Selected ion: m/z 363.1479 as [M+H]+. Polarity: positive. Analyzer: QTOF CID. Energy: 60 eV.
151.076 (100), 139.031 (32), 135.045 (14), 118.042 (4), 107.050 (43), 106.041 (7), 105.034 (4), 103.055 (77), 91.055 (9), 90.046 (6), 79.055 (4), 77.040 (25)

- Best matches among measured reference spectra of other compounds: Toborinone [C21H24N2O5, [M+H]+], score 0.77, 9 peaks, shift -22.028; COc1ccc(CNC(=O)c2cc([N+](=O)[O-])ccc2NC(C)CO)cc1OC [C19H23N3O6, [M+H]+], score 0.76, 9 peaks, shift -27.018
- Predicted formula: C19H23ClN2O3
- What's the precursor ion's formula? C19H24ClN2O3+
- Rings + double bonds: 9
- What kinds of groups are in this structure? amide; methoxy; secondary amine; benzene ring; aryl chloride
- Annotated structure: C(NC(=O)CNC(C)c1ccccc1Cl)c1ccc(OC)c(OC)c1
